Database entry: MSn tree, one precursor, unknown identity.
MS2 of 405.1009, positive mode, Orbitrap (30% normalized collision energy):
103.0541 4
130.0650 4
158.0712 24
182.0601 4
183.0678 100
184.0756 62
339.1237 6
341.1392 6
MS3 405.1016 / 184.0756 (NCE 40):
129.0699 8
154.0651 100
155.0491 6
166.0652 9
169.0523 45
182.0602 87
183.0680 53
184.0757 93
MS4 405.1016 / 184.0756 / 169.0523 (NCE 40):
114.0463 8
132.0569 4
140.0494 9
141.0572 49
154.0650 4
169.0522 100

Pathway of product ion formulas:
C21H17N4O3S+, minus C9H7N3O2S gives C12H10NO+, minus CH3 gives C11H7NO+
So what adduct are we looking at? [M+H]+
MolecularFormula: C21H16N4O3S
Proposed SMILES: CN1C(=O)c2cccc3c(S(=O)(=O)Nc4cc(-c5ccccc5)[nH]n4)ccc1c23
